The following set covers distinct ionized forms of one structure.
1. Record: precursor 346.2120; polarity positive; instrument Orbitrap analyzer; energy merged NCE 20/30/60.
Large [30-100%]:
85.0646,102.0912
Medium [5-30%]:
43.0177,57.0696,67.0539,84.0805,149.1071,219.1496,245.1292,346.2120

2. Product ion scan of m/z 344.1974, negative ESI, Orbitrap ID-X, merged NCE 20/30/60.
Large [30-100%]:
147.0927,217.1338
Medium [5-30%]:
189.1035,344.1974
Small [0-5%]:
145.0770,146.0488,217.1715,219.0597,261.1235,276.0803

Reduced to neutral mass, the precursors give 345.2047 from 346.2120 as [M+H]+, 345.2047 from 344.1974 as [M-H]-.
FORMULA	C19H27N3O3
FRAGMENTS	from the [M+H]+ precursor, 219.1496 C13H19N2O+, 102.0912 C5H12NO+, 85.0646 C5H9O+, 67.0539 C5H7+, 57.0696 C4H9+
SMILES	CC(C)C(=O)N1CCCc2ccc(NC(=O)NCC3CCCO3)cc21
